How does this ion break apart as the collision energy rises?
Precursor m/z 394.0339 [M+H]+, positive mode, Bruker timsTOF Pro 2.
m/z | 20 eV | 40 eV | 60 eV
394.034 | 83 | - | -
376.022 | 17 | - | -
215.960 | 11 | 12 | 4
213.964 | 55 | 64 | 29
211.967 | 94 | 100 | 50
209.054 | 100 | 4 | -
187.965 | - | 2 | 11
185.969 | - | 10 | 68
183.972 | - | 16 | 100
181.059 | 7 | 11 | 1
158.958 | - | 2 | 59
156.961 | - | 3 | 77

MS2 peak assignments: 376.022 C15H11Cl2F3N3O+. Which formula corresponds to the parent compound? C15H12Cl2F3N3O2. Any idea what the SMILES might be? O=C(NC1CCN(CC(F)(F)F)C1=O)c1[nH]c2ccc(Cl)cc2c1Cl.
